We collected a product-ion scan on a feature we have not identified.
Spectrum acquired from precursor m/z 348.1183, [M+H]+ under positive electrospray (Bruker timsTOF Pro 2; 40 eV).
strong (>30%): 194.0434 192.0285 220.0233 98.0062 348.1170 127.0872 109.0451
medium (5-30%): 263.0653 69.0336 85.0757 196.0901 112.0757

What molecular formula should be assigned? C17H18FN3O2S. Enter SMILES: CC1(C)C(=O)NCCN1C(=O)c1cnc(Cc2ccc(F)cc2)s1.
